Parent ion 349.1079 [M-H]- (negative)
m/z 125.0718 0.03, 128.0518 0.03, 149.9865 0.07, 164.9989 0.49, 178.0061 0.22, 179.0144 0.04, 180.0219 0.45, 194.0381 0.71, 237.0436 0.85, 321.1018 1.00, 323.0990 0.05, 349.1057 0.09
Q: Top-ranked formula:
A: C16H19ClN4O3
Q: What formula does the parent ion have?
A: C16H18ClN4O3-
Q: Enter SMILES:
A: COc1cc(-c2cn(CC(=O)NC3CCOCC3)nn2)ccc1Cl
Q: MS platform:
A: Bruker timsTOF Pro 2
Q: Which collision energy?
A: 20/40/60 eV combined
Q: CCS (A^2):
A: 191.6
